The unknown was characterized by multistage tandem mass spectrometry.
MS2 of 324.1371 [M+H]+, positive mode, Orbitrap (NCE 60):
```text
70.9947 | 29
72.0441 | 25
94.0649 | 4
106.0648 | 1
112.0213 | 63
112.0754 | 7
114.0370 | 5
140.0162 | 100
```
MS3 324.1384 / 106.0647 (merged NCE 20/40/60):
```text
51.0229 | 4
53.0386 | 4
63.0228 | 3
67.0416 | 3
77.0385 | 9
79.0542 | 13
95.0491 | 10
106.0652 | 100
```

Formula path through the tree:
C15H22N3O3S+, minus C8H14N2O3S gives C7H8N+
{"formula": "C15H21N3O3S", "smiles": "Cc1nc(C)c(C(=O)N2C(C(=O)N(C)C)CC3OCCC32)s1"}
